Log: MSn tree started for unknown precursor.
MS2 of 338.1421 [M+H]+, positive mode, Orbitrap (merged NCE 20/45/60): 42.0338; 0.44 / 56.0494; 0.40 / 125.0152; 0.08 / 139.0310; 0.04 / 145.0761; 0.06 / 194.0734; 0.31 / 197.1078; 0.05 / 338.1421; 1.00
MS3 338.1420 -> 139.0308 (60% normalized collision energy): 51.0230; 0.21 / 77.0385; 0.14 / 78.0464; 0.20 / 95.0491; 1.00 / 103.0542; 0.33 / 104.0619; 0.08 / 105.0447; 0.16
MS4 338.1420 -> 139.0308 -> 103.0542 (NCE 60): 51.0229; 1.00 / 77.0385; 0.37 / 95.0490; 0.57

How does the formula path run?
C20H21ClN3+ -(C12H13N3)-> C8H8Cl+ -(ClH)-> C8H7+
Which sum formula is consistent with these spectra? C20H20ClN3
What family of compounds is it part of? Benzene and substituted derivatives / Diphenylmethanes
2D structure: Clc1ccc(C2(c3ccc(-c4cn[nH]c4)cc3)CCNCC2)cc1
